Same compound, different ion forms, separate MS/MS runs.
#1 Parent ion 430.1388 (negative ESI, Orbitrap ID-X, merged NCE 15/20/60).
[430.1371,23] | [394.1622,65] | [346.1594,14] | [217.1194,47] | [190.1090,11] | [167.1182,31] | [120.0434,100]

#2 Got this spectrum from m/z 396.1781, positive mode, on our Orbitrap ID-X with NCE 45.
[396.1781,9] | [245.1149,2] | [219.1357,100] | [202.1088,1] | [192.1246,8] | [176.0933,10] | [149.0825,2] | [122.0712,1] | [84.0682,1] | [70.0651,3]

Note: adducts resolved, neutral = 395.1694 from 430.1388 as [M+Cl]-; 395.1708 from 396.1781 as [M+H]+.
Formula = C19H21N7O3
Fragments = from the [M+Cl]- precursor, 394.1622 C19H20N7O3-; 217.1194 C10H13N6-; 190.1090 C9H12N5-; 120.0434 C5H4N4-
Name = N-(2,3-DIHYDRO-1,4-BENZODIOXIN-6-YL)-4-{3-METHYL-[1,2,4]TRIAZOLO[4,3-B]PYRIDAZIN-7-YL}PIPERAZINE-1-CARBOXAMIDE
Smiles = Cc1nnc2cc(N3CCN(C(=O)Nc4ccc5c(c4)OCCO5)CC3)cnn12
